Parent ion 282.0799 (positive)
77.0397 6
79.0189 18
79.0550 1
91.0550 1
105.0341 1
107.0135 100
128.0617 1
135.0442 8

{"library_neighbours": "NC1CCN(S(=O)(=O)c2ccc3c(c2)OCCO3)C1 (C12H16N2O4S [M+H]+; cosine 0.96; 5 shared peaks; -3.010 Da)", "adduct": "[M+H-H2O]+", "formula": "C13H17NO5S", "fragments": "135.0442 C8H7O2+, 107.0135 C6H3O2+, 79.0189 C5H3O+", "rdbe": "6", "smiles": "O=S(=O)(NCC1(O)CCC1)c1ccc2c(c1)OCCO2", "instrument": "Bruker timsTOF Pro 2", "collision_energy": "60 eV", "ccs": "158.3"}
